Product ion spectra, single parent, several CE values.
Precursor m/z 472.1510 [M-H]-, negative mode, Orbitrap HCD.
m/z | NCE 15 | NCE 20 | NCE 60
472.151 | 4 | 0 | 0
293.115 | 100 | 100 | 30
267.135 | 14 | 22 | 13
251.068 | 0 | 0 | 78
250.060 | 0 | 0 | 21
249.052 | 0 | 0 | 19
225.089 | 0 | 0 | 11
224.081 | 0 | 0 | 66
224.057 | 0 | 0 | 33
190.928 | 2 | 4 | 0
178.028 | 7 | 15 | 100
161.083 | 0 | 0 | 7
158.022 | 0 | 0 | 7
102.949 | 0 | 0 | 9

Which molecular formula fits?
C22H19F4N7O
Chemical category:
Organoheterocyclic compounds > Azoles > Pyrazoles
Candidate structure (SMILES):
CC(C)n1nc(-c2ccc(NC(=O)Nc3cc(C(F)(F)F)ccc3F)cc2)c2c(N)ncnc21
Which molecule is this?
AD80
